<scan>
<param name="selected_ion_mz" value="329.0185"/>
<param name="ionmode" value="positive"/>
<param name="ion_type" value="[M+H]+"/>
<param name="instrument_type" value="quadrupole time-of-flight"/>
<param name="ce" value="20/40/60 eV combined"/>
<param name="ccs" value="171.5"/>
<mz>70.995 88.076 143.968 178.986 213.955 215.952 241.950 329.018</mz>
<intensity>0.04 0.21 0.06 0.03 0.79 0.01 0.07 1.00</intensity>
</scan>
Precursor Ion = C13H14ClN2O2S2+
Fragments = 241.950 C9H5ClNOS2+, 213.955 C8H5ClNS2+, 88.076 C4H10NO+
Neutral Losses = C4H9NO (morpholine) to 241.950
Formula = C13H13ClN2O2S2
Rdbe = 8
Groups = amide, morpholine, thiophene, thiazole, aryl chloride
Smiles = O=C(Cc1csc(-c2ccc(Cl)s2)n1)N1CCOCC1
Name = 2-[2-(5-chlorothiophen-2-yl)-1,3-thiazol-4-yl]-1-(morpholin-4-yl)ethan-1-one
